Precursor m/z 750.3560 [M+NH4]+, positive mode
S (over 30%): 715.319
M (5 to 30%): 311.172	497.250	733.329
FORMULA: C36H44N8O9
CLASS: Carboxylic acids and derivatives / Amino acids, peptides, and analogues
NP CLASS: Amino acids and Peptides > Oligopeptides > Cyclic peptides
SMILES: CC(C)C1NC(=O)CNC(=O)C2CCCN2C(=O)C(Cc2c[nH]c3ccccc23)NC(=O)CNC(=O)C(C(O)c2ccc(O)cc2)NC(=O)CNC1=O
REPORTED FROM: Aspergillus flavipes
INSTRUMENT: Orbitrap ID-X
COLLISION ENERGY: NCE 15
